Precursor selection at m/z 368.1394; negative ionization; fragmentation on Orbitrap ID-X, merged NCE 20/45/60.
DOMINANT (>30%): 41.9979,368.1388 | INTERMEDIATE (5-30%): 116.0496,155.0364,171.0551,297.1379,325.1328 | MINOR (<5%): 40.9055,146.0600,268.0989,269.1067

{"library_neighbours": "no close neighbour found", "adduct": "[M-H]-", "formula": "C23H19N3O2", "precursor_ion": "C23H18N3O2-", "fragments": "325.1328 C22H17N2O-, 297.1379 C21H17N2-, 269.1067 C19H13N2-, 268.0989 C19H12N2-, 171.0551 C10H7N2O-, 155.0364 C10H5NO-, 116.0496 C8H6N-, 41.9979 CNO-", "neutral_losses": "CHNO (isocyanic acid) to 325.1328", "class": "Indoles and derivatives / Indoles", "groups": "imide; benzene ring; indole", "name": "Tivantinib", "smiles": "c1[nH]c2ccccc2c1C1C(=O)NC(=O)C1c1cn2c3c(cccc13)CCC2"}
